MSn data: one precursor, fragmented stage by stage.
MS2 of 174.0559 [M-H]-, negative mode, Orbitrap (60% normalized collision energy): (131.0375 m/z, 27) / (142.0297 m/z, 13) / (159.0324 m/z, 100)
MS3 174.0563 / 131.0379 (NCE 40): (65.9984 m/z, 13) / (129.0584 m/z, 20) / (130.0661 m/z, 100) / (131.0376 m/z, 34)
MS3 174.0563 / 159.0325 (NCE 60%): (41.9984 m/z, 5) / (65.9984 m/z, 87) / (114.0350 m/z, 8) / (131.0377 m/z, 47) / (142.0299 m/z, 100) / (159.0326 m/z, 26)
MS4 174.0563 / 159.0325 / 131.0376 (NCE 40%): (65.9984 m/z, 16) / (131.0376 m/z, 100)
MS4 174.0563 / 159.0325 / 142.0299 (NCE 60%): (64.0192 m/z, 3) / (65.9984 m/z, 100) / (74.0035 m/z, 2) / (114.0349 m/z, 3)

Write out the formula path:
C10H8NO2-, minus C2H3O gives C8H5NO-
C10H8NO2-, minus CH3 gives C9H5NO2-, minus CO gives C8H5NO-
C10H8NO2-, minus CH3 gives C9H5NO2-, minus HO gives C9H4NO-
What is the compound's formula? C10H9NO2. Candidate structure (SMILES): COc1c[nH]c(=O)c2ccccc12. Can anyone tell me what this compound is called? 4-methoxy-2h-isoquinolin-1-one.
